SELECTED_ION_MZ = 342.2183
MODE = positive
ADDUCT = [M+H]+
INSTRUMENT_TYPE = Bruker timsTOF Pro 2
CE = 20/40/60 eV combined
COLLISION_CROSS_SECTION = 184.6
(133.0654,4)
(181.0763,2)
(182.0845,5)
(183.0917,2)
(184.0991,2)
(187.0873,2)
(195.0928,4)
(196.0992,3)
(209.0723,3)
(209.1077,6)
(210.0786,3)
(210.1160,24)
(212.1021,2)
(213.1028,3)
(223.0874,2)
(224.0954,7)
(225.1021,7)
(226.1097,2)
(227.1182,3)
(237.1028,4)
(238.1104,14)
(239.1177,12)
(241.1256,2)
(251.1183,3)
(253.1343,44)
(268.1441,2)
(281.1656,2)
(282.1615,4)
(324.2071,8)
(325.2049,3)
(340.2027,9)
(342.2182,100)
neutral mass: 341.2103
formula: C20H27N3O2
precursor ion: C20H28N3O2+
fragments: 253.1343 C16H17N2O+, 238.1104 C15H14N2O+, 210.1160 C14H14N2+
smiles: CCC(O)CN1CCC(c2nccc(-c3ccc(OC)cc3)n2)CC1
name: (2R)-1-{4-[4-(4-methoxyphenyl)pyrimidin-2-yl]piperidin-1-yl}butan-2-ol
